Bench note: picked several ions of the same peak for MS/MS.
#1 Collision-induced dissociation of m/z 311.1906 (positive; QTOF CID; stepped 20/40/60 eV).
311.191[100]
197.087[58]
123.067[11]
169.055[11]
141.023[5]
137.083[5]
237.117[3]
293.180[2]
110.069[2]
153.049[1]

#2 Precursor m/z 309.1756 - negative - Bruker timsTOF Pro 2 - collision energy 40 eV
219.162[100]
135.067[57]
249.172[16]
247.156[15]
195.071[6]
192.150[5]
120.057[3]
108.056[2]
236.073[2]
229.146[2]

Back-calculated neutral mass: 310.1833 from 311.1906 as [M+H]+, 310.1829 from 309.1756 as [M-H]-.
Formula:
C15H26N4OS
Which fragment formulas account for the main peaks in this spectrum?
from the [M-H]- precursor, 249.172 C13H21N4O-; 247.156 C13H19N4O-; 219.162 C12H19N4-; 195.071 C8H11N4S-; 135.067 C6H7N4-
Proposed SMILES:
CC(C)(C)CC(CO)Nc1cc(N2CCSCC2)ncn1
